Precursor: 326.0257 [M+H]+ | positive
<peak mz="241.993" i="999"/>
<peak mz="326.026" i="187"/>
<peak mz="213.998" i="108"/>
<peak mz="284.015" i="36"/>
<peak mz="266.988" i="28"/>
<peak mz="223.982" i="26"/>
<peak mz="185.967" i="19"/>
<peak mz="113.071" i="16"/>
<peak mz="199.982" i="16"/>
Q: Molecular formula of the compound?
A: C11H12BrN5O2
Q: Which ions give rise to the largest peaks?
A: 284.015 C9H11BrN5O+, 241.993 C8H9BrN3O+, 213.998 C7H9BrN3+
Q: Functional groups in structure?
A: morpholine, pyrimidine, aryl bromide
Q: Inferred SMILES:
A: Cc1nc(C2CN(c3ncc(Br)cn3)CCO2)no1
Q: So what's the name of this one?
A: 4-(5-bromopyrimidin-2-yl)-2-(5-methyl-1,2,4-oxadiazol-3-yl)morpholine
Q: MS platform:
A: Bruker timsTOF Pro 2
Q: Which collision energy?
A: 20 eV
Q: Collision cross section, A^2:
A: 160.1
